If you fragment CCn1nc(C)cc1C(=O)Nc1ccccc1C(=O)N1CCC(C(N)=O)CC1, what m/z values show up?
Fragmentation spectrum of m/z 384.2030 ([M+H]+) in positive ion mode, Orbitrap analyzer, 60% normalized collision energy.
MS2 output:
over 30%: 109.039 [C5H5N2O+]; 112.075 [C6H10NO+]; 127.050 [C5H7N2O2+]; 146.023 [C8H4NO2+]. 5 to 30%: 84.080 [C5H10N+]; 129.102 [C6H13N2O+]; 137.071 [C7H9N2O+]; 228.077 [C12H10N3O2+].
